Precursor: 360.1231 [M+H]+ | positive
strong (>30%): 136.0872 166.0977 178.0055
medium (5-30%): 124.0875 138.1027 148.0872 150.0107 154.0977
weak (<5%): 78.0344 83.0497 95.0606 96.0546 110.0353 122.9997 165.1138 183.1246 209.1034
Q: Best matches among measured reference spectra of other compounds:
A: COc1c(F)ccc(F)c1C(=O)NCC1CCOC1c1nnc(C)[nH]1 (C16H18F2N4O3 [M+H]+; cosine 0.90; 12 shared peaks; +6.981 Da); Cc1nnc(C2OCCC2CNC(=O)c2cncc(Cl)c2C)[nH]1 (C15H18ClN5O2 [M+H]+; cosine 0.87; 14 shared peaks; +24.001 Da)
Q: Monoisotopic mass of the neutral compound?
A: 359.1149
Q: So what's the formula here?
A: C17H18ClN5O2
Q: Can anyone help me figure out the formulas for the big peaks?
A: 178.0055 C9H5ClNO+; 166.0977 C8H12N3O+; 154.0977 C7H12N3O+; 148.0872 C8H10N3+; 136.0872 C7H10N3+
Q: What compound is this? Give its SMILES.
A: Cc1nnc(C2OCCC2CNC(=O)c2[nH]c3ccccc3c2Cl)[nH]1
Q: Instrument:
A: Bruker timsTOF Pro 2
Q: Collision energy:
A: 40 eV
Q: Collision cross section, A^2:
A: 186.6
